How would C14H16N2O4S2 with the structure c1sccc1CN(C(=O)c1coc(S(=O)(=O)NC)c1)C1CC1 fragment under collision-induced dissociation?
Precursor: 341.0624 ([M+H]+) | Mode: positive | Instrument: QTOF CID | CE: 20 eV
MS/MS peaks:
97.0112, 100 [C5H5S+]; 188.0018, 14 [C6H6NO4S+]; 191.0171, 5 [C10H7O2S+]; 248.0749, 2 [C13H14NO2S+]; 257.0595, 3 [C10H13N2O4S+]; 341.0635, 2 [C14H17N2O4S2+].
